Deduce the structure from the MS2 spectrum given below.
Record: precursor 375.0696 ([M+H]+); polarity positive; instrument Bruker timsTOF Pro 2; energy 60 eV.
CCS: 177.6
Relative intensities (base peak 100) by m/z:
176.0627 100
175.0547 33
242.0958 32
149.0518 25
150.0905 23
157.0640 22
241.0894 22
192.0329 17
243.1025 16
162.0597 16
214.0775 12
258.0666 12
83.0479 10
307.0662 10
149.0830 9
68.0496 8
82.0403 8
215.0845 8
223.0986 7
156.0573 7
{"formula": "C14H16ClFN4O3S", "smiles": "COCc1nc2n(n1)CCCC2NS(=O)(=O)c1c(F)cccc1Cl"}
